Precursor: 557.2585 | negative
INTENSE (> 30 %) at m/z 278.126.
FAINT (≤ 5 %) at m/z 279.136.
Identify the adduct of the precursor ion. [2M-H]-
Molecular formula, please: C12H17N5O3
Give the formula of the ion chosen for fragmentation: C24H33N10O6-
Fragmentation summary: 278.126 C12H16N5O3-
Instrument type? Bruker timsTOF Pro 2
CE: 20 eV
Collision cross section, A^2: 230.4
